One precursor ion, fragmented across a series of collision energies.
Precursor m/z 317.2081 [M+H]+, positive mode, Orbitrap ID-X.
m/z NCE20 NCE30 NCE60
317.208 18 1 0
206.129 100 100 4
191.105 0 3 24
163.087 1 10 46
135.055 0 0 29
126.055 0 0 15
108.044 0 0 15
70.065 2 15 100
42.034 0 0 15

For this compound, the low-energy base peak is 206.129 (C11H16N3O+) and the high-energy base peak is 70.065 (C4H8N+).
Question: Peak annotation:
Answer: 206.129 C11H16N3O+; 191.105 C10H13N3O+; 163.087 C9H11N2O+; 135.055 C7H7N2O+; 108.044 C6H6NO+; 70.065 C4H8N+; 42.034 C2H4N+
Question: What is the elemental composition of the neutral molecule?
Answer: C16H24N6O
Question: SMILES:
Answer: C1CN(Cc2nnc(C)n2CC)CCN1c1cncc(OC)c1
